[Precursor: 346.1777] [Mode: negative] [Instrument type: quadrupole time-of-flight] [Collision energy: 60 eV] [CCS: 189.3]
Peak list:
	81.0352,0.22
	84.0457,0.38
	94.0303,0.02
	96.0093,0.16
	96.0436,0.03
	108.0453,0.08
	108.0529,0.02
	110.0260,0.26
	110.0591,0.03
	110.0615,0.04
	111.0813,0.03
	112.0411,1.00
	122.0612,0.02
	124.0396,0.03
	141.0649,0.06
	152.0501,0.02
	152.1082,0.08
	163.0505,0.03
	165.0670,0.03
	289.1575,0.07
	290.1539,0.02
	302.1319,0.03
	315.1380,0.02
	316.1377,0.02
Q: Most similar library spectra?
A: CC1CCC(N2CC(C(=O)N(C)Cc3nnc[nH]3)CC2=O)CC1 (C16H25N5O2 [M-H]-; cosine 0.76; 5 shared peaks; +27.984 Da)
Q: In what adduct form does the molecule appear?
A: [M-H]-
Q: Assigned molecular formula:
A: C18H25N3O4
Q: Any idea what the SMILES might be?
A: Cc1cocc1C(=O)N1CC(NC(=O)C2(C)CNC(=O)C2)C(C)(C)C1
Q: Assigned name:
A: N-[4,4-dimethyl-1-(4-methylfuran-3-carbonyl)pyrrolidin-3-yl]-3-methyl-5-oxopyrrolidine-3-carboxamide
